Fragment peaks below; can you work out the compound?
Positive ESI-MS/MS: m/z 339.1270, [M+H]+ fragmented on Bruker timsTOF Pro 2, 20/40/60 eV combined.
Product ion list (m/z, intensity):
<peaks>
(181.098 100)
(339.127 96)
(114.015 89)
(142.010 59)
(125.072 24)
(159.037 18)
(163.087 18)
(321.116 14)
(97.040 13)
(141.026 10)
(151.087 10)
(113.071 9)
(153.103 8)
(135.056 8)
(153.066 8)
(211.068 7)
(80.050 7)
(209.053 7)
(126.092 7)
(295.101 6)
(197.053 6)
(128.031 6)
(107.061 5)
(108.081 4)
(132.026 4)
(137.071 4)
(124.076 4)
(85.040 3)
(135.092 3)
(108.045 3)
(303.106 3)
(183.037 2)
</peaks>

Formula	C15H16F2N4O3
Smiles	CCn1cc(OC2COCC2NC(=O)c2ncc(F)cc2F)cn1
